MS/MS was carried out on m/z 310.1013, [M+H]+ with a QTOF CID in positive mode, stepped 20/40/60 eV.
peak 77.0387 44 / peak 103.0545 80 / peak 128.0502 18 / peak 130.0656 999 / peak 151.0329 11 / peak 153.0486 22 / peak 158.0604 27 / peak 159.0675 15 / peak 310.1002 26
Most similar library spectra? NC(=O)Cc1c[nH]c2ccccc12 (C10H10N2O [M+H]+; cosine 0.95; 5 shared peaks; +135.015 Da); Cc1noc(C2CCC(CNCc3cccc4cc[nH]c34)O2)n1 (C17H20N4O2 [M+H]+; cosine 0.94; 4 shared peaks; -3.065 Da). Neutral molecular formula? C17H15N3OS. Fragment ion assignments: 130.0656 C9H8N+; 77.0387 C6H5+. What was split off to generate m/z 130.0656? C8H8N2OS. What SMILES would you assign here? N#Cc1c(NC(=O)Cc2c[nH]c3ccccc23)sc(C)c1C.
